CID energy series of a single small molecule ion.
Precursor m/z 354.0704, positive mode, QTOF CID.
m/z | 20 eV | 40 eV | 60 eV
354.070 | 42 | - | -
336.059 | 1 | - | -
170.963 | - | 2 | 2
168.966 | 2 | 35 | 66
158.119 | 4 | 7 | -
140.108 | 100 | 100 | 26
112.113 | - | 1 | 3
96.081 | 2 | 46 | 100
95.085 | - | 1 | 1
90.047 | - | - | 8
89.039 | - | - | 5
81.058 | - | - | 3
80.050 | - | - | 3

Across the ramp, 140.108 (C8H14NO+) is the base peak at the low end and 96.081 (C6H10N+) at the high end.
Adduct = [M+H]+
Fragments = 168.966 C7H6Br+; 140.108 C8H14NO+; 96.081 C6H10N+
Formula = C16H20BrNO3
Name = 3-{1-[2-(3-bromophenyl)acetyl]piperidin-3-yl}propanoic acid
Smiles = O=C(Cc1cccc(Br)c1)N1CCCC(CCC(=O)O)C1
